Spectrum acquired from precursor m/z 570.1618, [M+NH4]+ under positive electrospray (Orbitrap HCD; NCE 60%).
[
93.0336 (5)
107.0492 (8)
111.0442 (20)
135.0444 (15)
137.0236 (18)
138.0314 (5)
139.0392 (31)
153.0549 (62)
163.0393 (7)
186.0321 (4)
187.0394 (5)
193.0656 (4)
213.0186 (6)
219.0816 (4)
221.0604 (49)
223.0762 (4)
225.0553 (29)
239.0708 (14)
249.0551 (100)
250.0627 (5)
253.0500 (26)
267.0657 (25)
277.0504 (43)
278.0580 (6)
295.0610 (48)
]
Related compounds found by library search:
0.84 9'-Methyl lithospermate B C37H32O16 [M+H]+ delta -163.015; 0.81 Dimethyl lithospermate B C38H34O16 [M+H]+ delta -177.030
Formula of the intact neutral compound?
C28H24O12
How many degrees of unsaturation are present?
17
Any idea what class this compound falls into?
Phenylpropanoids and polyketides / 2-arylbenzofuran flavonoids
Pathway, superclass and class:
Shikimates and Phenylpropanoids / Lignans
Detected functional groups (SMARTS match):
carboxylic acid, ester, phenol, methoxy, benzene ring
Structural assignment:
COC(=O)C1c2c(C=CC(=O)OC(Cc3ccc(O)c(O)c3)C(=O)O)ccc(O)c2OC1c1ccc(O)c(O)c1
Library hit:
Monomethyl lithospermate
